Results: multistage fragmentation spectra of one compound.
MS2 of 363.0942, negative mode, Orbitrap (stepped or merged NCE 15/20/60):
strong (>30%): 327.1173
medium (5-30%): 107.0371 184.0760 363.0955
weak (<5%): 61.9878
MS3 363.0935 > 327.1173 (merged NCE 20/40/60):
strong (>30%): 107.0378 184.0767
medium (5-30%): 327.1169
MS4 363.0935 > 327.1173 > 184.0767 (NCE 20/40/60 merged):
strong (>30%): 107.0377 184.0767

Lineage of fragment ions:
C18H20ClN2O2S- -(ClH)-> C18H19N2O2S- -(C6H9NOS)-> C12H10NO-
{"adduct": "[M+Cl]-", "formula": "C18H20N2O2S", "name": "1-(4-phenoxyphenyl)-3-(tetrahydrofuran-2-ylmethyl)thiourea", "smiles": "S=C(NCC1CCCO1)Nc1ccc(Oc2ccccc2)cc1"}
